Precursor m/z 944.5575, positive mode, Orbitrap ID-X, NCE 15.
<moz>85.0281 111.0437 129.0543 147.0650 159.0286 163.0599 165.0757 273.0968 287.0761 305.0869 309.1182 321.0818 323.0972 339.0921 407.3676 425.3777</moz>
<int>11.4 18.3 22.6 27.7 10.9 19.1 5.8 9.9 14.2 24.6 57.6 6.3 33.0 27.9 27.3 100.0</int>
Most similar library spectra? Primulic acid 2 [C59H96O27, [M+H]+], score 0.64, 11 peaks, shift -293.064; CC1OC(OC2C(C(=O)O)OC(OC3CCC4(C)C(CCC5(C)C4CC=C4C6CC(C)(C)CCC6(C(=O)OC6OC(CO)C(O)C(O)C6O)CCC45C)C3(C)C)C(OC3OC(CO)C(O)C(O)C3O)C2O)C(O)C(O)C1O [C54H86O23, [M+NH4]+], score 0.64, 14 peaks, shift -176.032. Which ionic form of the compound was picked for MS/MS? [M+NH4]+. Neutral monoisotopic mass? 926.5239. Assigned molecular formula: C48H78O17. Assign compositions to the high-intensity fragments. 425.3777 C30H49O+; 407.3676 C30H47+; 323.0972 C12H19O10+; 309.1182 C12H21O9+; 147.0650 C6H11O4+. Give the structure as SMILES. CC1OC(OC2C(OC3C(OC4CCC5(C)C(CCC6(C)C5CC=C5C7CC(C)(C)CC(O)C7(C)CCC56C)C4(C)C)OC(C(=O)O)C(O)C3O)OC(CO)C(O)C2O)C(O)C(O)C1O. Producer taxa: Pueraria montana, Abrus precatorius.
